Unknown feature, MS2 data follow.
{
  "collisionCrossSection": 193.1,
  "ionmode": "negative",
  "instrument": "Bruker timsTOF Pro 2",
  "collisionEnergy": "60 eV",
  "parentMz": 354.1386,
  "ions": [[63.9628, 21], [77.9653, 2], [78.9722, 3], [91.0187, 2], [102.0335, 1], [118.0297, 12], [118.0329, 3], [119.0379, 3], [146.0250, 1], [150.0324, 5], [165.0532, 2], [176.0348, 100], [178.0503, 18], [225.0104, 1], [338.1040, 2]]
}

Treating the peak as [M-H]- leaves a neutral of 354.1386 + 1.0073 = 355.1459 Da.
For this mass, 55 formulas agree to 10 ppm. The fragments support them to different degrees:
C16H23FN3O3P -0.6 ppm, 80%
C15H19F2N5O3 +0.8 ppm, 78%
C17H23ClFN3O2 -1.1 ppm, 80%
C17H25NO5S +1.5 ppm, 94%
C15H27F2NO2S2 +2.1 ppm, 81%
Assigned: C17H25NO5S; ppm error +1.5; rings + double bonds 6.
With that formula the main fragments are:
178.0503 C9H8NO3-, loss of C8H16O2S
176.0348 C9H6NO3-, loss of C8H18O2S
150.0324 C8H6O3-, loss of C9H18NO2S
118.0329 C4H8NOS-, loss of C13H16O4
78.9722 HNO2S-, loss of C17H23O3
63.9628 O2S-, loss of C17H24NO3
Annotated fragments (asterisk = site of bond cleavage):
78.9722 *NS(*)(=O)=O
Pretty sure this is methyl 5-[(cyclohexylmethanesulfonamido)methyl]-2-methoxybenzoate, C17H25NO5S, SMILES COC(=O)c1cc(CNS(=O)(=O)CC2CCCCC2)ccc1OC.
